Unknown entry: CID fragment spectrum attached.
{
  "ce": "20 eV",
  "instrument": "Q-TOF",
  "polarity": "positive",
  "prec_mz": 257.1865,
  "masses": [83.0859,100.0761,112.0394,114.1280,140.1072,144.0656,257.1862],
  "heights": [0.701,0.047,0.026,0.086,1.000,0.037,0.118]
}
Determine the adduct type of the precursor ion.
[M+H]+
Empirical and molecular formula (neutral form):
C13H24N2O3
Annotated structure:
COC(=O)CCCNC(=O)N(C)C1CCCCC1
